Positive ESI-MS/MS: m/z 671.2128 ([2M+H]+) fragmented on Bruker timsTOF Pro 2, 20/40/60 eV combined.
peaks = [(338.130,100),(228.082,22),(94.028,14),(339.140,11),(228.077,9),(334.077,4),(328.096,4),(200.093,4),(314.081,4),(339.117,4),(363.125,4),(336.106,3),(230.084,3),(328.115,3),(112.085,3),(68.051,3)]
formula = C16H18ClN3O3
fragments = 228.077 C12H10N3O2+; 94.028 C5H4NO+
name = N-[3-chloro-4-(2-methylpropoxy)phenyl]-2-(2-oxo-1,2-dihydropyrimidin-1-yl)acetamide
smiles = c1cc(NC(=O)Cn2cccnc2=O)cc(Cl)c1OCC(C)C
